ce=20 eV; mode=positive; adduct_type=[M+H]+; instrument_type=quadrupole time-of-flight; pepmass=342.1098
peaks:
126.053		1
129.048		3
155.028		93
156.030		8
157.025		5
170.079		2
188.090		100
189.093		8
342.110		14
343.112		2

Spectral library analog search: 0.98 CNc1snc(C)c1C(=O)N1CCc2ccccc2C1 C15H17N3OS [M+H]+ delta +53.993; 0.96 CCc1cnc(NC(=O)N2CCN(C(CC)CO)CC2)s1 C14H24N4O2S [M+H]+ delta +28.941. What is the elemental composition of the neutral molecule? C12H18F3N3O3S. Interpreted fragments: 188.090 C6H13F3NO2+; 155.028 C6H7N2OS+. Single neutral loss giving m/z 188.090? C6H6N2OS. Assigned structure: Cc1nc(NC(=O)N(CCC(F)(F)F)CC(O)CO)sc1C.
